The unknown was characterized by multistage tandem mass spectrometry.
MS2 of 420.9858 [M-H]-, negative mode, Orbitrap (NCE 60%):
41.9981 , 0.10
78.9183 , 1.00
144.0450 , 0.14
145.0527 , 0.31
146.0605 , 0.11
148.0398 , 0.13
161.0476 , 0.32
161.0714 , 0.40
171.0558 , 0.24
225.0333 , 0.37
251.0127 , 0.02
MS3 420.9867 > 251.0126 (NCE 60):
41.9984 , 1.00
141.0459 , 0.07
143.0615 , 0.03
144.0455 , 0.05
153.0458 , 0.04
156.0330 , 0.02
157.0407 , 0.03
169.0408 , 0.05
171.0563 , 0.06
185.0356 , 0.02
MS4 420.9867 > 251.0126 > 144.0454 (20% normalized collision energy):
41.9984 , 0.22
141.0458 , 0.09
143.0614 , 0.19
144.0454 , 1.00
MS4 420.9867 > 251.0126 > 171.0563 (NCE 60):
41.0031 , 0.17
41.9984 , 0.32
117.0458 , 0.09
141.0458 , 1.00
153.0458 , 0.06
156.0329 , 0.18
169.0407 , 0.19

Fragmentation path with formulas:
C17H14BrN2O4S- -(C7H7Br)-> C10H7N2O4S- -(CHNO3S)-> C9H6NO-
Give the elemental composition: C17H15BrN2O4S. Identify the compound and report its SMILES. O=C1CCc2cc(S(=O)(=O)NC(=O)Cc3ccc(Br)cc3)ccc2N1.
